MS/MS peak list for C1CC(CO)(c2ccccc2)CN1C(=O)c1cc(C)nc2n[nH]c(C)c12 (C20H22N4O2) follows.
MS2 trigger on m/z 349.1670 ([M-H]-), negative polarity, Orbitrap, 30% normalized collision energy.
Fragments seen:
Mass | Abundance %
41.9982 | 5
146.0718 | 81
189.0778 | 22
319.1564 | 100
349.1668 | 14
